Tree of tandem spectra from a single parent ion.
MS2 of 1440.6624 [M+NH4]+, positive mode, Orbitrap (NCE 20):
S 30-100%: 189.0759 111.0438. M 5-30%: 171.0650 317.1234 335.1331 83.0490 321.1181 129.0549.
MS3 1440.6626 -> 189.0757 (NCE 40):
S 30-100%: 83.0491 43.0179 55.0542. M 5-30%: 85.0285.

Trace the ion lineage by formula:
C66H106NO33+ -(C58H93NO28)-> C8H13O5+
Elemental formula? C66H102O33
Natural-product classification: Terpenoids; Triterpenoids; Oleanane triterpenoids
Annotated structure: CC(=O)OC1C(C)OC(OC(=O)C23CCC(C)(C)CC2C2=CCC4C5(C)CCC(OC6OC(C(=O)O)C(O)C(O)C6OC6OC(CO)C(O)C(O)C6O)C(C)(C=O)C5CCC4(C)C2(C)CC3O)C(OC2OC(C)C(OC3OCC(O)C(O)C3O)C(O)C2O)C1OC1OC(CO)C(O)C1O
